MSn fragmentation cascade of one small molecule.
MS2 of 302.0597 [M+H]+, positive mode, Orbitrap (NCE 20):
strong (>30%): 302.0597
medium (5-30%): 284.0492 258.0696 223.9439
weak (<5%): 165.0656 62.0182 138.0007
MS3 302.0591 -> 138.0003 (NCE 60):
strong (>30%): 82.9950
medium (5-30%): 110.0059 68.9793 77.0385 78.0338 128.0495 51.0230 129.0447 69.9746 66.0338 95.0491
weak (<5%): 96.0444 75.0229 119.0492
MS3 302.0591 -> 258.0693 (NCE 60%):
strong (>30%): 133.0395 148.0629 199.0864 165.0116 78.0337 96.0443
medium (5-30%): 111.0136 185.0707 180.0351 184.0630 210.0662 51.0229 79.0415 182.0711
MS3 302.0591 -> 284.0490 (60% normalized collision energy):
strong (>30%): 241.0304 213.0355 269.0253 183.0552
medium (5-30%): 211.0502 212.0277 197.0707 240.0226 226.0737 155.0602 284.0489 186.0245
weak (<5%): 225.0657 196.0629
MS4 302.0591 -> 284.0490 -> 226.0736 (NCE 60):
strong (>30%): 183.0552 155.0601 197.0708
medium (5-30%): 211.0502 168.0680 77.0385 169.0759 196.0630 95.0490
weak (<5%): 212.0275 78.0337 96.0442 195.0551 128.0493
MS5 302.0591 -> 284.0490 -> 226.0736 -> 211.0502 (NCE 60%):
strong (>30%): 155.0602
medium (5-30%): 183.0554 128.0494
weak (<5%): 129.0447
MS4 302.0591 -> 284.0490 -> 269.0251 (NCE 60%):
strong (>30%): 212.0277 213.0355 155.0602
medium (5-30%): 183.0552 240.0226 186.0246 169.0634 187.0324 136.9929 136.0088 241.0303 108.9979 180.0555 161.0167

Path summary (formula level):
C14H12N3O3S+ -(C8H8N2O2)-> C6H4NOS+
C14H12N3O3S+ -(CO2)-> C13H12N3OS+
C14H12N3O3S+ -(H2O)-> C14H10N3O2S+ -(CH3)-> C13H7N3O2S+
FORMULA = C14H11N3O3S
SMILES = COc1ccc2nc(Sc3ncccc3C(=O)O)[nH]c2c1
